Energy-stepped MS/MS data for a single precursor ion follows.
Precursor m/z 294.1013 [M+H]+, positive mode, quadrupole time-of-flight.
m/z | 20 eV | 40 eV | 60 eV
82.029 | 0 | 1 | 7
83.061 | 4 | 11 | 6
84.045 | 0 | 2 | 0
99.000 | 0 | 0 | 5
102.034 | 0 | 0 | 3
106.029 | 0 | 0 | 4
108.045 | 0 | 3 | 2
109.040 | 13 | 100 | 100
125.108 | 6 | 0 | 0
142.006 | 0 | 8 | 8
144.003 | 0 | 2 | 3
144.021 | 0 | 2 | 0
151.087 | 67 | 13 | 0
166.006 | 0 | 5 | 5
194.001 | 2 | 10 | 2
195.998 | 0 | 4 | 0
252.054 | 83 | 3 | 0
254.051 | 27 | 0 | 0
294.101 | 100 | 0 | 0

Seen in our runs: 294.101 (C14H17ClN3O2+) tops the low-energy scan, 109.040 (C5H5N2O+) tops the high-energy scan.
What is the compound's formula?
C14H16ClN3O2
Please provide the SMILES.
C(C)(C)n1ncc(C(=O)Nc2ccc(O)c(Cl)c2)c1C
